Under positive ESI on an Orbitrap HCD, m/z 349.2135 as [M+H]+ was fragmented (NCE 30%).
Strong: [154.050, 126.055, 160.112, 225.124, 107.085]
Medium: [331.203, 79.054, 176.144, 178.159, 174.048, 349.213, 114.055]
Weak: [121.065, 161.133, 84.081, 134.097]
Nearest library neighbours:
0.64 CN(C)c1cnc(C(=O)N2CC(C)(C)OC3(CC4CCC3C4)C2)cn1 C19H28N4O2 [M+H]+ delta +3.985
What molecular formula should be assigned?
C19H28N2O4
Precursor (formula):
C19H29N2O4+
Annotated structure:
Cc1cc(COCC(=O)N2CC(C)(C)OC3(CC4CCC3C4)C2)no1
